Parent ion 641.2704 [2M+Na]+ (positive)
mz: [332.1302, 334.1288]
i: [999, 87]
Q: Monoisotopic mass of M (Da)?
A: 309.1399
Q: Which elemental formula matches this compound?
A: C16H23NO3S
Q: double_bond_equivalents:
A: 6
Q: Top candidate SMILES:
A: CC(C)(CCS(C)(=O)=O)NC(=O)C1CC1c1ccccc1
Q: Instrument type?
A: Bruker timsTOF Pro 2
Q: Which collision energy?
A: 40 eV
Q: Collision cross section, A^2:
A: 253.0
